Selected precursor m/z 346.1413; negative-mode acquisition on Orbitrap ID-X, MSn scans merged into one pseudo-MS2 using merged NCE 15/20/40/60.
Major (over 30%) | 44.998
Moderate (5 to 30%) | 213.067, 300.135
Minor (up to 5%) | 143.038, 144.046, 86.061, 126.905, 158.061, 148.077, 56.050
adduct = [M+HCOO]-
formula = C16H19N3O3
smiles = c1c(OC)nc2ccccc2c1CNC(=O)N1CCOCC1
